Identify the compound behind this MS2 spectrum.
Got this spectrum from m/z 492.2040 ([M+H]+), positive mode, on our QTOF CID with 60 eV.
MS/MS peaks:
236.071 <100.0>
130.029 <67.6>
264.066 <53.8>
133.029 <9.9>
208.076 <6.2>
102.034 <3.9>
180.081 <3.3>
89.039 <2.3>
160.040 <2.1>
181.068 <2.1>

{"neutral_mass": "491.1957", "precursor_ion": "C29H26N5O3+", "fragments": "264.066 C16H10NO3+, 236.071 C15H10NO2+, 208.076 C14H10NO+, 133.029 C8H5O2+, 130.029 C8H4NO+", "formula": "C29H25N5O3", "rdbe": "20", "groups": "amide, imide, benzene ring, piperidine", "smiles": "C(=O)(c1cccc(CN2C(=O)c3ccccc3C2=O)c1)N1CCC(c2nc(-c3ccccc3)n[nH]2)CC1"}
